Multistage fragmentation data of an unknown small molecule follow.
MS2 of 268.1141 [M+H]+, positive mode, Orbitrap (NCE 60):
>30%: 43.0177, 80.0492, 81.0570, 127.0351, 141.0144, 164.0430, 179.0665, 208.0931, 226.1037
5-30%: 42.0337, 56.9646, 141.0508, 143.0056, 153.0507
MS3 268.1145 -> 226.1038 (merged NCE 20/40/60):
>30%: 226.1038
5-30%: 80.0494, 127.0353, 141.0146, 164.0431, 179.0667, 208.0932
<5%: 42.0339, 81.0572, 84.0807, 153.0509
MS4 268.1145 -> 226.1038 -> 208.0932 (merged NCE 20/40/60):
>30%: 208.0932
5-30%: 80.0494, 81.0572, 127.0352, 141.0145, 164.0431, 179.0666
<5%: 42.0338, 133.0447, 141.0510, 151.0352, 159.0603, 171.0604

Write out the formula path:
C14H16F2NO2+ -(C2H2O)-> C12H14F2NO+ -(H2O)-> C12H12F2N+
Formula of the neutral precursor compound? C14H15F2NO2
Molecular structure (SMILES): CC(=O)N1CCC(C(=O)c2ccc(F)cc2F)CC1
